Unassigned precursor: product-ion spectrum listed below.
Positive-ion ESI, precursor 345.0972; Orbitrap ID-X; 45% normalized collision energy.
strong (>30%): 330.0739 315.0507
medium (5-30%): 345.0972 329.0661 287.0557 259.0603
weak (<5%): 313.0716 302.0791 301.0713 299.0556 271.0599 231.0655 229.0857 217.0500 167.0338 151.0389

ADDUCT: [M+H]+
FORMULA: C18H16O7
SMILES: COc1cc(O)c2c(=O)c(OC)c(-c3ccc(O)c(OC)c3)oc2c1
NAME: Pachypodol
REPORTED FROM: Pogostemon cablin, Physalis coztomatl, Melicope viticina, among others
